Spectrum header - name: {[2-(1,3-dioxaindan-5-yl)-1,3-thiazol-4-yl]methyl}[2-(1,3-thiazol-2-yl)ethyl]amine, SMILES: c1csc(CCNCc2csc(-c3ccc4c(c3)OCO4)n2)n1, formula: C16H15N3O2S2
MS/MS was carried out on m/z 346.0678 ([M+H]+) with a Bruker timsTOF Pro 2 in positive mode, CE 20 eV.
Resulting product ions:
```
• (218.0276 : 100) C11H8NO2S+
• (247.0540 : 64) C12H11N2O2S+
• (235.0542 : 62) C11H11N2O2S+
• (112.0224 : 33) C5H6NS+
• (346.0681 : 21) C16H16N3O2S2+
• (100.0225 : 17) C4H6NS+
• (220.0261 : 6)
• (237.0515 : 4)
• (249.0514 : 4)
```
CCS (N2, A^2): 182.8
